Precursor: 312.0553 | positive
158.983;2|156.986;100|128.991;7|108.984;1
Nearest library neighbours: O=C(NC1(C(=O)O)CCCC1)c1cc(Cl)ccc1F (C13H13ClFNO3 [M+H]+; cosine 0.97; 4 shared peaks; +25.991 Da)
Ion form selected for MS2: [M+H]+
Elemental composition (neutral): C13H11ClFN3O3
Which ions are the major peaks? 156.986 C7H3ClFO+; 128.991 C6H3ClF+
Structure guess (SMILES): O=C(c1c(F)cccc1Cl)N1CCOC(c2ncon2)C1
Instrument: Bruker timsTOF Pro 2
Collision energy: 40 eV
CCS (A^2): 158.4
